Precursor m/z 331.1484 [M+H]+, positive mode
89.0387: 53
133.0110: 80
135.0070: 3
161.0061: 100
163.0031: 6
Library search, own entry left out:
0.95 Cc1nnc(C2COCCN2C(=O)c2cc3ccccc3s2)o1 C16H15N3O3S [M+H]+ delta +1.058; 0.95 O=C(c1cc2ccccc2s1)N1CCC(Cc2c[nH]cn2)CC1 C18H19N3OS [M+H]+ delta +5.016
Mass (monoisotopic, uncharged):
330.1402
Formula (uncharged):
C18H22N2O2S
In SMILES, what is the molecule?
O=C(c1cc2ccccc2s1)N1CCN(CC2CCCO2)CC1
MS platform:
Bruker timsTOF Pro 2
CE:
60 eV
CCS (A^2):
185.5
